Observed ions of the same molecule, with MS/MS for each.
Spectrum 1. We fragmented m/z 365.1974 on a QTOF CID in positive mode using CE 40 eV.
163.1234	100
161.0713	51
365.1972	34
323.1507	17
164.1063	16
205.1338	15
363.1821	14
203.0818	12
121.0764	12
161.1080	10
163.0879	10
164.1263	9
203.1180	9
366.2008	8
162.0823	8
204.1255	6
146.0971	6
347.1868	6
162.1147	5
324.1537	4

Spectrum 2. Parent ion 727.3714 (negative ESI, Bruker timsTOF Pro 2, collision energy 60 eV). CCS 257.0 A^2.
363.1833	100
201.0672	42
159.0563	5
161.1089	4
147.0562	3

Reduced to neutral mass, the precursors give 364.1901 from 365.1974 as [M+H]+, 364.1893 from 727.3714 as [2M-H]-.
Formula: C21H24N4O2
Fragments: from the [M+H]+ precursor, 323.1507 C18H19N4O2+, 205.1338 C12H17N2O+, 203.0818 C11H11N2O2+, 163.1234 C10H15N2+, 161.0713 C9H9N2O+
Smiles: Cc1[nH]c(=O)c(C#N)c(C)c1CCC(=O)Nc1cccc(N2CCCC2)c1
